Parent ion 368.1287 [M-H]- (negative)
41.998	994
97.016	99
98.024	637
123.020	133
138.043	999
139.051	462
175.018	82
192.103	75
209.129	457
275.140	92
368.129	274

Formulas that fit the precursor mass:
C11H22Cl2FN9 (+0.1 ppm), C16H23N3O5S (+0.4 ppm), C24H19NO3 (-1.4 ppm), C17H16FN7O2 (+2.8 ppm), C12H22F2N5O4P (-4.8 ppm); 45 CHNOPSFCl formulas within 5 ppm
Give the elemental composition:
C16H23N3O5S
Elemental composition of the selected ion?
C16H22N3O5S-
What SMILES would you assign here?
Cc1noc(C)c1S(=O)(=O)NC(=O)C1CC(=O)N(C2CCCCC2)C1
Instrument:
Orbitrap ID-X
Collision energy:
NCE 45
